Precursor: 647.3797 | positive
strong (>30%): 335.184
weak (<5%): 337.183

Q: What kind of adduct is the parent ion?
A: [2M+Na]+
Q: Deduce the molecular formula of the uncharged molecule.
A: C18H24N4O
Q: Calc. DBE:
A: 9
Q: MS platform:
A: Bruker timsTOF Pro 2
Q: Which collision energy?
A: stepped 20/40/60 eV
Q: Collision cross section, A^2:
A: 265.3
